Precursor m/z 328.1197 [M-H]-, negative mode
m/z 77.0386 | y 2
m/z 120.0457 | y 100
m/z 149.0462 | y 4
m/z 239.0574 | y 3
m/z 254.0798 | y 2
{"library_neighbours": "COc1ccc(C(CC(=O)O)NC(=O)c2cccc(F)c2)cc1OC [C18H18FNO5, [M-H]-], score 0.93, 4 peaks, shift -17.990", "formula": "C18H19NO5", "smiles": "COc1ccc(C(CC(=O)O)NC(=O)c2ccccc2)cc1OC", "instrument": "Bruker timsTOF Pro 2", "collision_energy": "40 eV", "ccs": "183.9"}
